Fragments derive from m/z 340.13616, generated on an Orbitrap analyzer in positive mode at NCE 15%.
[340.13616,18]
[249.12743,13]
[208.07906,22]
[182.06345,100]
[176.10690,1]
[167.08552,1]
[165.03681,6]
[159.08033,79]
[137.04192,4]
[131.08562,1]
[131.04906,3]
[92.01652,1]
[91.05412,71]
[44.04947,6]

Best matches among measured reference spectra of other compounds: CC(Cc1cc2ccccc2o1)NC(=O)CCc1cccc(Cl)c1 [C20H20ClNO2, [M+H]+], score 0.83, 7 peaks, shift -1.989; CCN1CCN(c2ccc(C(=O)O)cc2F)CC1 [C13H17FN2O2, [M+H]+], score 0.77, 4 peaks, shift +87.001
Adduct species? [M+H]+
exact_mass_neutral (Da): 339.1293
Composition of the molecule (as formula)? C20H21NO2S
Parent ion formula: C20H22NO2S+
What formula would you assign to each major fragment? 182.06345 C9H12NOS+, 159.08033 C11H11O+, 91.05412 C7H7+
Key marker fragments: 91.05412 = benzyl/tropylium
Substructures: amide, thioether, benzene ring, furan
Annotation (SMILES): c1(CC(C)NC(=O)CSCc2ccccc2)cc2ccccc2o1
